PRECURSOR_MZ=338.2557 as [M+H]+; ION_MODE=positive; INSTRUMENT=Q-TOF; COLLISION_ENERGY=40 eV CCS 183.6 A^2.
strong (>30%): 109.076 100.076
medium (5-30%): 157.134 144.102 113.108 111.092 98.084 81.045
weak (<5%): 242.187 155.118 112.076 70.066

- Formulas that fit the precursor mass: C17H31N5O2 (+1.9 ppm), C12H32ClN9 (+4.5 ppm), C16H35NO6 (+5.9 ppm), C15H30F3N5 (+9.2 ppm), C17H36FNO2S (+9.9 ppm); 10 CHNOPSFCl formulas within 10 ppm
- what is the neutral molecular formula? C17H31N5O2
- Structural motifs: alcohol, tertiary amine, piperazine, morpholine, imidazole
- Best-matching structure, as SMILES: CCn1ccnc1CN1CCN(CC(O)CN2CCOCC2)CC1
